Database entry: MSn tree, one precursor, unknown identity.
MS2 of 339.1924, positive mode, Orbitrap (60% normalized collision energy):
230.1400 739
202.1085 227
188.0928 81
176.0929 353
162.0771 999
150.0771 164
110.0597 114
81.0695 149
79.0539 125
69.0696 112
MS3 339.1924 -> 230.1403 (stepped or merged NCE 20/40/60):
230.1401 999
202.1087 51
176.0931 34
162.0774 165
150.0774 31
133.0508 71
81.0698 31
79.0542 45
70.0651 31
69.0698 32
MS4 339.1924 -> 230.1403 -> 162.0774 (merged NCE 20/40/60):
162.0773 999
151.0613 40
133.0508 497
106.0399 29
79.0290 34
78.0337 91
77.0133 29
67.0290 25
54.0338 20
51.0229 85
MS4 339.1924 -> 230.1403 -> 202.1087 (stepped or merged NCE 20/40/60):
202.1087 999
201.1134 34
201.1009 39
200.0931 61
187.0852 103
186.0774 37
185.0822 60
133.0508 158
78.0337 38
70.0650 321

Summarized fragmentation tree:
C18H23N6O+ -(C6H7NO)-> C12H16N5+ -(C5H8)-> C7H8N5+
C18H23N6O+ -(C6H7NO)-> C12H16N5+ -(C2H4)-> C10H12N5+
1. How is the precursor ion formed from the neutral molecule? [M+H]+
2. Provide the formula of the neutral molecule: C18H22N6O
3. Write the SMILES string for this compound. Cc1cccnc1OCC1CCN(c2ncnc3c2cnn3C)CC1
